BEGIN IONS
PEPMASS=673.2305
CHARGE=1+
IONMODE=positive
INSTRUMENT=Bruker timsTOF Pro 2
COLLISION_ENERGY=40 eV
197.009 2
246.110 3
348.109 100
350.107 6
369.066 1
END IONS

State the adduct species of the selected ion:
[2M+Na]+
Formula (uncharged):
C15H20ClN3O3
Can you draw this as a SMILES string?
O=C(O)C1CC2CCCCC2N1C(=O)CCn1cc(Cl)cn1
Known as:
1-[3-(4-chloro-1H-pyrazol-1-yl)propanoyl]-octahydro-1H-indole-2-carboxylic acid
